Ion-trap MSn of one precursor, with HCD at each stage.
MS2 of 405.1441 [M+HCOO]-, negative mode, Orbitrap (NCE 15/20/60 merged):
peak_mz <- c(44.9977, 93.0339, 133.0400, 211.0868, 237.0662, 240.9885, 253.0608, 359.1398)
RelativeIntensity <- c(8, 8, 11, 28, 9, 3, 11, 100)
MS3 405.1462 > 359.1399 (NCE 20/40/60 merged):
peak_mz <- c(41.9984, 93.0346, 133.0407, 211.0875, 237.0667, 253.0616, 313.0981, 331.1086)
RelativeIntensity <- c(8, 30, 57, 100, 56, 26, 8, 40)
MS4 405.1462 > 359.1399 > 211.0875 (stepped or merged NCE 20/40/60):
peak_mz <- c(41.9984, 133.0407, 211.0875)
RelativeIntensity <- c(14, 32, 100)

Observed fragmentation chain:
C23H21N2O5- -(CH2O2)-> C22H19N2O3- -(C9H8O2)-> C13H11N2O-
Q: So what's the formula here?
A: C22H20N2O3
Q: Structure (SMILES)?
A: CCOc1ccccc1C(=O)Nc1cccc(NC(=O)c2ccccc2)c1
